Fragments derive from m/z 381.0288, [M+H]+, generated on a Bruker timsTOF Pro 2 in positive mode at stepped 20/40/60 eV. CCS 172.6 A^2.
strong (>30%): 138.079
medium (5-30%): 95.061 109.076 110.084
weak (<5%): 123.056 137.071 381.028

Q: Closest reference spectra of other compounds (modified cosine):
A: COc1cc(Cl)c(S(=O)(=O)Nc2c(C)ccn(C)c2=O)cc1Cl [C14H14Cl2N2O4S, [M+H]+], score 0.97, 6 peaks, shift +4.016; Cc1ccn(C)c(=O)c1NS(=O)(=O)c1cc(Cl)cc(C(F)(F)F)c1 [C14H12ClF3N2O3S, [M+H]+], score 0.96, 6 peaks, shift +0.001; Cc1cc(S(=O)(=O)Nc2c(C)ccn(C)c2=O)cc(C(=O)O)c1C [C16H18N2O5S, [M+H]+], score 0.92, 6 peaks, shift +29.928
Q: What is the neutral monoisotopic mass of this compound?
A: 380.0209
Q: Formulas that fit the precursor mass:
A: C14H12ClF3N2O3S (+1.6 ppm), C12H11F3N4O3S2 (-2.5 ppm), C22H14Cl2S (+5.8 ppm); 207 CHNOPSFCl formulas within 10 ppm
Q: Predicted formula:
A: C14H12ClF3N2O3S
Q: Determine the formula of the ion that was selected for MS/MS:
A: C14H13ClF3N2O3S+
Q: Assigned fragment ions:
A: 138.079 C7H10N2O+, 110.084 C6H10N2+, 109.076 C6H9N2+, 95.061 C5H7N2+
Q: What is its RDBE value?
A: 8
Q: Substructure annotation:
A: sulfonamide, benzene ring, pyridine, trifluoromethyl, aryl chloride
Q: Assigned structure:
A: Cc1ccn(C)c(=O)c1NS(=O)(=O)c1cc(C(F)(F)F)ccc1Cl
